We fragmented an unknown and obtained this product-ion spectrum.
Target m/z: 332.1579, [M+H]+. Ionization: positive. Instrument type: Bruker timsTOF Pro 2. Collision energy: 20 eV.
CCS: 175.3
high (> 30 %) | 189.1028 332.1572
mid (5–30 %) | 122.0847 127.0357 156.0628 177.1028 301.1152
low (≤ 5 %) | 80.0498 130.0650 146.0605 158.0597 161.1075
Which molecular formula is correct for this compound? C18H19F2N3O
Translate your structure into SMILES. CN1C(=O)CC(CNCc2cccc(F)c2F)C1c1ccncc1
Assigned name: (4S,5R)-4-({[(2,3-difluorophenyl)methyl]amino}methyl)-1-methyl-5-(pyridin-4-yl)pyrrolidin-2-one
